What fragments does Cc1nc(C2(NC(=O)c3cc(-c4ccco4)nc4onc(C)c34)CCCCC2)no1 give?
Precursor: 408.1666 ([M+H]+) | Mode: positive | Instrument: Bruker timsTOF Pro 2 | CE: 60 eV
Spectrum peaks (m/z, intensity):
77.039 15 C6H5+
79.055 54 C6H7+
81.070 50 C6H9+
106.066 17 C7H8N+
114.035 30
123.092 25 C7H11N2+
142.030 100
172.040 23
176.046 41 C8H6N3O2+
185.035 29 C10H5N2O2+
213.030 46 C11H5N2O3+
244.072 30 C12H10N3O3+
